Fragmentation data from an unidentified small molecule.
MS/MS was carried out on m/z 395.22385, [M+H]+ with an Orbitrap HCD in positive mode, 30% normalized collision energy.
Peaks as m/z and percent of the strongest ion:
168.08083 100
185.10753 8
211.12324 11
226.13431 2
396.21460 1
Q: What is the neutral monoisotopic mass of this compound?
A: 394.2157
Q: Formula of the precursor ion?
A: C26H27N4+
Q: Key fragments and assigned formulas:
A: 211.12324 C14H15N2+; 185.10753 C12H13N2+; 168.08083 C12H10N+
Q: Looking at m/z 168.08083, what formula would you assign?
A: C12H10N+
Q: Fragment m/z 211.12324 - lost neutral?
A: C12H12N2
Q: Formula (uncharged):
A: C26H26N4
Q: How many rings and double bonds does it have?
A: 16
Q: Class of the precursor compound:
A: Organoheterocyclic compounds > Pyridines and derivatives > Phenylpyridines
Q: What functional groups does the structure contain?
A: secondary amine, benzene ring, pyridine
Q: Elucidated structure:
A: c1ccc(-c2ccc(CNCCNCc3ccc(-c4ccccn4)cc3)cc2)nc1
